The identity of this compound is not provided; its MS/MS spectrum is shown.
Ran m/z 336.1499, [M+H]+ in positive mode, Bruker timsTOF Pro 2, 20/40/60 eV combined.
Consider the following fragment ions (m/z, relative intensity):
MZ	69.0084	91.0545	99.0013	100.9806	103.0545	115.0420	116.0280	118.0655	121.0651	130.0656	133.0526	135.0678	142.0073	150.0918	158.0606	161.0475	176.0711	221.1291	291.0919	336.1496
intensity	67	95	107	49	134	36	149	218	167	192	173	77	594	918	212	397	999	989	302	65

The [M+H]+ assignment implies a neutral mass of 336.1499 - 1.0073 = 335.1426 Da.
Within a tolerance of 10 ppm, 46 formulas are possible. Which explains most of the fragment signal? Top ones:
C15H21N5O2S +3.1 ppm, 99%
C17H19F2N3O2 -5.7 ppm, 78%
C17H22ClN3O2 +7.7 ppm, 78%
C16H22N3O3P +8.2 ppm, 78%
C12H17N9O3 -8.4 ppm, 78%
m/z 142.0073 fits C4H4N3OS+ from C15H21N5O2S but has no sub-formula in C12H17N9O3.
The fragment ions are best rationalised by C15H21N5O2S (delta +3.1 ppm, RDBE 8).
Working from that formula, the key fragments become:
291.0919 C13H15N4O2S+, loss of dimethylamine or ethylamine (C2H7N)
221.1291 C12H17N2O2+, loss of C3H5N3S
176.0711 C10H10NO2+, loss of C5H12N4S
150.0918 C9H12NO+, loss of C6H10N4OS
142.0073 C4H4N3OS+, loss of C11H18N2O
Our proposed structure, COc1ccccc1C(CNC(=O)Nc1nnc(C)s1)N(C)C, matches the formula C15H21N5O2S.
